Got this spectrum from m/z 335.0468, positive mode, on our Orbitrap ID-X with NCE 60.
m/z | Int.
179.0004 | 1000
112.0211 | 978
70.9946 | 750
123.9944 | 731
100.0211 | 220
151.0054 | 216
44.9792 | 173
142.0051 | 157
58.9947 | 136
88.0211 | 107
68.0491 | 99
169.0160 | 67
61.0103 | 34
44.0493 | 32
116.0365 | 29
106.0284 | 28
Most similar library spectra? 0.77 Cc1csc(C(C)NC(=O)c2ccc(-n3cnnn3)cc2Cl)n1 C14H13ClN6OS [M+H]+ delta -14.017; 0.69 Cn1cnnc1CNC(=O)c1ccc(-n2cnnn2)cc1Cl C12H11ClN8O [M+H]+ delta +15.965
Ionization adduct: [M+H]+
Mass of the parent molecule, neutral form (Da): 334.0404
Which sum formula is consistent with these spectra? C13H11ClN6OS
What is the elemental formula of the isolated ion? C13H12ClN6OS+
Major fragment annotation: 123.9944 C6H3ClN+; 112.0211 C5H6NS+; 100.0211 C4H6NS+
Which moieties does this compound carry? amide, benzene ring, thiazole, aryl chloride
What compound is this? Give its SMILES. Cc1ncc(CNC(=O)c2ccc(-n3cnnn3)cc2Cl)s1
